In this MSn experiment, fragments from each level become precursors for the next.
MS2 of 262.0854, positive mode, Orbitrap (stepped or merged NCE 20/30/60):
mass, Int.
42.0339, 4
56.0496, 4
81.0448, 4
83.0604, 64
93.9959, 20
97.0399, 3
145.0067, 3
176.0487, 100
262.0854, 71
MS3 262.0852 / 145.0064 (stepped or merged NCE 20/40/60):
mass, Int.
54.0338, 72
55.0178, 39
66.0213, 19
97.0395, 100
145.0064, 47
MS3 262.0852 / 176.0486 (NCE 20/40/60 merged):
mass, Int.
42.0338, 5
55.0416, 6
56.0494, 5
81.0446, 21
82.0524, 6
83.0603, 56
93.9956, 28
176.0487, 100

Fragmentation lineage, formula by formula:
C9H16N3O4S+, minus C5H11NO2 gives C4H5N2O2S+
C9H16N3O4S+, minus C4H6O2 gives C5H10N3O2S+
Ion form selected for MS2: [M+H]+. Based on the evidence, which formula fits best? C9H15N3O4S. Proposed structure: CN(C(C)(C)C(=O)O)S(=O)(=O)c1ccnn1C.
